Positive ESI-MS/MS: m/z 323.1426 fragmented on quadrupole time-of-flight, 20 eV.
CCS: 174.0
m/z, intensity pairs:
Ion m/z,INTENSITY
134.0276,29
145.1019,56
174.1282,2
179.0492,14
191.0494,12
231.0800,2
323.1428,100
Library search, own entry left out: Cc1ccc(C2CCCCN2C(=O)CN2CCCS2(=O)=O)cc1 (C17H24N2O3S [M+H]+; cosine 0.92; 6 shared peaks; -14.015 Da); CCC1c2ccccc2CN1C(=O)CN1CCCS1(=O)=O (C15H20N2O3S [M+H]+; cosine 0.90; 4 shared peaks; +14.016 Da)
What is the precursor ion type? [M+H]+
Candidate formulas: C16H22N2O3S (+0.7 ppm), C13H20F6O2 (-4.4 ppm), C18H23ClO3 (+5.4 ppm), C8H18F4N6O3 (-7.2 ppm); 45 CHNOPSFCl formulas within 10 ppm
Proposed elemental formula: C16H22N2O3S
Compute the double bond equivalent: 7
Translate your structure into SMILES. Cc1cccc(C2CCCN2C(=O)CN2CCCS2(=O)=O)c1
Putative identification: 2-{2-[2-(3-methylphenyl)pyrrolidin-1-yl]-2-oxoethyl}-1lambda6,2-thiazolidine-1,1-dione
